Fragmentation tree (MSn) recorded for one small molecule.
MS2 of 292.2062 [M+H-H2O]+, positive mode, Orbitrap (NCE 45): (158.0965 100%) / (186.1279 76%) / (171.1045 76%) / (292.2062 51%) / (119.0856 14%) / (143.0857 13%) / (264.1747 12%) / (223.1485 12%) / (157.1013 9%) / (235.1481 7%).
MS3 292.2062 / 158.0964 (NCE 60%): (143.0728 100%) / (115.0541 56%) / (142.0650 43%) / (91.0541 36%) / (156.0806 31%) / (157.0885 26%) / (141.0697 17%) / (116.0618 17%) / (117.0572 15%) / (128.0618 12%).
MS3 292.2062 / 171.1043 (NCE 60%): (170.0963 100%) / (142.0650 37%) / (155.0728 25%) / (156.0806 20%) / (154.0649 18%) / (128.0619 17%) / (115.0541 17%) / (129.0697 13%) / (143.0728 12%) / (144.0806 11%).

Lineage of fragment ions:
C21H26N+, minus C10H14 gives C11H12N+
C21H26N+, minus C9H13 gives C12H13N+
Composition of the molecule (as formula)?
C21H27NO
Candidate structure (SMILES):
Cc1cc(C)cc(C(O)(c2cc(C)cc(C)c2)C2CCCN2)c1
